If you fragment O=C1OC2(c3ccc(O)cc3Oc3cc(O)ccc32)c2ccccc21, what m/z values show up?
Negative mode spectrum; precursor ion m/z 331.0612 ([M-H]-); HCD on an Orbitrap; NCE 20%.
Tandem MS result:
**major (> 30 %)** 286.063 [C19H10O3-] 287.071 [C19H11O3-] 331.060 [C20H11O5-]
**minor (≤ 5 %)** 285.056 [C19H9O3-]
